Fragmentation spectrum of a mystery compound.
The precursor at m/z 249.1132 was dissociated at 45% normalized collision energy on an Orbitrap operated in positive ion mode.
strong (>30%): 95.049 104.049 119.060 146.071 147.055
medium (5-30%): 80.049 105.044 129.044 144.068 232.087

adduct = [M+H]+
formula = C15H12N4
smiles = Cc1nc2ccccc2nc1N=Nc1ccccc1
